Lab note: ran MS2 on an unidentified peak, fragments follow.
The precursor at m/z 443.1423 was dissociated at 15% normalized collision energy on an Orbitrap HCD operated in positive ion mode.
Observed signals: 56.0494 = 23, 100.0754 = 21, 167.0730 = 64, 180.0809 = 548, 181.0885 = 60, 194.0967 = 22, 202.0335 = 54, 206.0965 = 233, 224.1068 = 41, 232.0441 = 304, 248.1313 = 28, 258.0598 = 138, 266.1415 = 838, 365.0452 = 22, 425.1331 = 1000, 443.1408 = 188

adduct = [M+H]+
neutral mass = 442.1363
fragments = 425.1331 C23H22FN2O3S+; 232.0441 C9H11FNO3S+; 180.0809 C13H10N+
neutral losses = H2O (water) to 425.1331
formula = C23H23FN2O4S
rdbe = 13
smiles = O=S(=O)(c1ccc(F)cc1)N(CCO)CC(O)Cn1c2ccccc2c2ccccc21
